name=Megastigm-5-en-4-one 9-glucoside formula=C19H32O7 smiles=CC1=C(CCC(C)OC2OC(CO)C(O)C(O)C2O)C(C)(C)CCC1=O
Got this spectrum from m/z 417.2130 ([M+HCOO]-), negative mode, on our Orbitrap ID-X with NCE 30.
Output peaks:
high, over 30%: 44.998 [CHO2-] | mid, 5 to 30%: 284.031 285.039 | low, up to 5%: 89.024 [C3H5O3-] 59.013 [C2H3O2-] 71.013 [C3H3O2-] 101.024 [C4H5O3-]
